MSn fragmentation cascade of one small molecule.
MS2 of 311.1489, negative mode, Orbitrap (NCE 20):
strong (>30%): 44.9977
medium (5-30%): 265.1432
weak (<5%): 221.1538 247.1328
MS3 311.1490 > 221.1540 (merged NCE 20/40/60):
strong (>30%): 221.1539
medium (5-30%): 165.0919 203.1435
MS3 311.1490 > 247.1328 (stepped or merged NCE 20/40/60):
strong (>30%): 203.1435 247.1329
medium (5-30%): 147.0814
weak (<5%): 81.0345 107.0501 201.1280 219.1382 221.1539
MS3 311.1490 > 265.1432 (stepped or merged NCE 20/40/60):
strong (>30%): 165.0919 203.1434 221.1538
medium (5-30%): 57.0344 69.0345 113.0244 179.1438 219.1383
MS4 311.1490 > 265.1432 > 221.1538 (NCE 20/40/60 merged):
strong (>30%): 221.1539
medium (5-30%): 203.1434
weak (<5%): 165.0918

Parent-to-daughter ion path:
C16H23O6- -(C2H2O4)-> C14H21O2-
C16H23O6- -(CH4O3)-> C15H19O3-
C16H23O6- -(CH2O2)-> C15H21O4- -(CO2)-> C14H21O2-
1. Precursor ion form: [M+HCOO]-
2. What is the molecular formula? C15H22O4
3. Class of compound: Lipids and lipid-like molecules > Prenol lipids > Terpene lactones
4. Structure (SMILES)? C1C2C(CC1(C)C)C(O)C1=C(CC2(C)O)C(=O)OC1
5. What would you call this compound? 5,9-dihydroxy-5,7,7-trimethyl-4,5a,6,8,8a,9-hexahydro-1H-azuleno[5,6-c]furan-3-one
